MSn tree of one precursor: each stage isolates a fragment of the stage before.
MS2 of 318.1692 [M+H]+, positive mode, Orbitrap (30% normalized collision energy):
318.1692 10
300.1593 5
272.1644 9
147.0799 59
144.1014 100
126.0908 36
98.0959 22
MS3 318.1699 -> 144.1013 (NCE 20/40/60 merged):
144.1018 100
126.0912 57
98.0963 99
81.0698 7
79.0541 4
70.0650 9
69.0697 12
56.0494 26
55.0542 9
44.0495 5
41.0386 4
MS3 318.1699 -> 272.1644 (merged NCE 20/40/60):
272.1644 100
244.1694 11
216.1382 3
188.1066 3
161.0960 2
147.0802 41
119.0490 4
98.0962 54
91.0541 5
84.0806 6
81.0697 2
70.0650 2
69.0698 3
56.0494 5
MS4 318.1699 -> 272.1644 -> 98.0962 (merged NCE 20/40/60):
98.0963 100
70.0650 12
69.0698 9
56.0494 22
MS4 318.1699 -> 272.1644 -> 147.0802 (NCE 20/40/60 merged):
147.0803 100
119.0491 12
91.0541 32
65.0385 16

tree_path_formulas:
C18H24NO4+ -(C11H10O2)-> C7H14NO2+
C18H24NO4+ -(CH2O2)-> C17H22NO2+ -(C11H10O2)-> C6H12N+
C18H24NO4+ -(CH2O2)-> C17H22NO2+ -(C7H11NO)-> C10H11O+
State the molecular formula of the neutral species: C18H23NO4. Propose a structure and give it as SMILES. CC1CC(C(=O)O)CN(C(=O)Cc2ccc3c(c2)CCCO3)C1.
